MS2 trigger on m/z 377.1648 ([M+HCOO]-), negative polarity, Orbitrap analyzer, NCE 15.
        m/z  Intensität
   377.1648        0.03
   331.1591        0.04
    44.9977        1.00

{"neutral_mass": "332.1671", "formula": "C17H24N4OS", "neutral_losses": "CH2O2 (formic acid from the adduct) to 331.1591", "smiles": "CCc1cc2c(N3CCC(C(=O)NC(C)(C)C)C3)ncnc2s1"}
